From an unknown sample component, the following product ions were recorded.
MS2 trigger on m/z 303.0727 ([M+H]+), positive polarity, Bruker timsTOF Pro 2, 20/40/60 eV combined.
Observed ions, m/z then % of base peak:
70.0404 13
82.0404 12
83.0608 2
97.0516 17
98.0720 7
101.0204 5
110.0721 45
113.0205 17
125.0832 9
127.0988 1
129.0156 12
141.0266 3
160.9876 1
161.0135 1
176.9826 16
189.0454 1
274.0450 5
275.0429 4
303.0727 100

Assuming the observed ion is [M+H]+, M is 303.0727 - 1.0073 = 302.0654 Da.
58 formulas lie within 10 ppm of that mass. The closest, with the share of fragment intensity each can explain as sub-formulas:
C13H10N4O5 +1.0 ppm, 99%
C11H12F2N4O2S +1.7 ppm, 100%
C9H17F2N2O3PS -3.8 ppm, 100%
Peak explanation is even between C11H12F2N4O2S and C9H17F2N2O3PS. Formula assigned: C11H12F2N4O2S (+1.7 ppm, RDBE 7).
Annotated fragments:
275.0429 C9H9F2N4O2S+, loss of ethylene (C2H4)
176.9826 C6H3F2O2S+, loss of C5H10N4
113.0205 C6H3F2+, loss of C5H10N4O2S
98.0720 C4H8N3+, loss of C7H5F2NO2S
82.0404 C3H4N3+, loss of C8H9F2NO2S
70.0404 C2H4N3+, loss of C9H9F2NO2S
Structure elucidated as CCn1cnnc1CNS(=O)(=O)c1c(F)cccc1F; its formula is C11H12F2N4O2S.
